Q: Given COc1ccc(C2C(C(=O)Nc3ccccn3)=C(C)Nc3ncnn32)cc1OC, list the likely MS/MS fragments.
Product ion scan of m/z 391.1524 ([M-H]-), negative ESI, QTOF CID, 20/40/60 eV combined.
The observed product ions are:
{"peaks": {"391.1527": 80, "298.1071": 8, "297.0987": 13, "283.0837": 24, "282.0754": 10, "271.1203": 100, "267.0525": 27, "255.0893": 26, "241.0732": 19, "240.0651": 27, "239.0580": 14, "214.0625": 9, "211.0622": 6, "149.0467": 10, "133.0523": 44, "93.0463": 33}}
Collision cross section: 195.8
